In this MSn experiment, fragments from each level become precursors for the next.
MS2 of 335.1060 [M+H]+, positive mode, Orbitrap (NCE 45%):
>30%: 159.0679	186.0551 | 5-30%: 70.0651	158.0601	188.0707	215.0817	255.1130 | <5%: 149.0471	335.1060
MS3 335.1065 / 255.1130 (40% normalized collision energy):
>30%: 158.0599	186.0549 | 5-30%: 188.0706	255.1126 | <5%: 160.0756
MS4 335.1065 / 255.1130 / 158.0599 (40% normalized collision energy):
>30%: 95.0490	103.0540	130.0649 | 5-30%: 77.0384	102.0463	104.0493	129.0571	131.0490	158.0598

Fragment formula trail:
C16H19N2O4S+, minus CH4O2S gives C15H15N2O2+, minus C5H7NO gives C10H8NO+
formula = C16H18N2O4S
smiles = Cc1nc(-c2ccco2)ccc1C(=O)N1CCC(S(C)(=O)=O)C1
